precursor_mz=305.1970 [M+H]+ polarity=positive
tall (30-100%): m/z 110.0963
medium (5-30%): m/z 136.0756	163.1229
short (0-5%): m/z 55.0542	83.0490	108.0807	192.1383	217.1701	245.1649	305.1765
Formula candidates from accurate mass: C16H24N4O2 (-0.7 ppm), C11H25ClN8 (+2.1 ppm), C9H24N10S (-2.9 ppm), C11H24F4N4O (+3.6 ppm), C15H28O6 (+3.7 ppm); 8 CHNOPSFCl formulas within 5 ppm. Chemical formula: C16H24N4O2. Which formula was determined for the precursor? C16H25N4O2+. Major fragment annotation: 192.1383 C12H18NO+, 136.0756 C8H10NO+, 110.0963 C7H12N+, 108.0807 C7H10N+, 55.0542 C4H7+. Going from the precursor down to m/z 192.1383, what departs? C4H7N3O. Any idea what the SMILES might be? COCc1cn(C2CC3CCC(C2)N3C(=O)C2CCC2)nn1. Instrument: Orbitrap ID-X. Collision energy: NCE 30%.
